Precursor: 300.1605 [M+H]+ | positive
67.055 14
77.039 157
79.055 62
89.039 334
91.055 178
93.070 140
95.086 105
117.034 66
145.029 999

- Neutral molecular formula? C18H21NO3
- Present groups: amide; benzene ring; furan
- SMILES: C1CC(NC(=O)c2coc3ccccc23)CC2(CCCC2)O1
- Putative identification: N-{6-oxaspiro[4.5]decan-9-yl}-1-benzofuran-3-carboxamide
- Which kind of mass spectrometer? Bruker timsTOF Pro 2
- Energy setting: 60 eV
